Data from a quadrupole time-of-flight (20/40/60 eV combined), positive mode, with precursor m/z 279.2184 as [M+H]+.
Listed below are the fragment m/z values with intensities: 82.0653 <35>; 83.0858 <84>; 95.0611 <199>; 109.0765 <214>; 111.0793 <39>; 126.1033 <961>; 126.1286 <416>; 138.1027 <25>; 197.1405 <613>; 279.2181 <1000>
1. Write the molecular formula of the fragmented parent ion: C15H27N4O+
2. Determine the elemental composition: C15H26N4O
3. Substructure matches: amide; tertiary amine; pyrazole
4. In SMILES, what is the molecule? Cc1nn(C)c(C)c1NC(=O)CN(C)C1CCCCC1
5. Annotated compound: 2-[cyclohexyl(methyl)amino]-N-(1,3,5-trimethyl-1H-pyrazol-4-yl)acetamide
